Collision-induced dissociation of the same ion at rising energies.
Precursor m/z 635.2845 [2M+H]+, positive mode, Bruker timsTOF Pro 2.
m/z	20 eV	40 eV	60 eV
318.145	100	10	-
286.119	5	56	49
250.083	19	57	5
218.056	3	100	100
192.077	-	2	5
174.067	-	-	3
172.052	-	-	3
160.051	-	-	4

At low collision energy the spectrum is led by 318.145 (C16H20N3O4+); at high energy, 218.056 (C10H8N3O3+) takes over.
- Annotate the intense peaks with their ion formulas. 318.145 C16H20N3O4+, 286.119 C15H16N3O3+, 250.083 C11H12N3O4+, 218.056 C10H8N3O3+
- Best-fit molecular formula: C16H19N3O4
- Tentative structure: O=C(OC)c1n[nH]c2ccc(NC(=O)COC3CCCC3)cc12
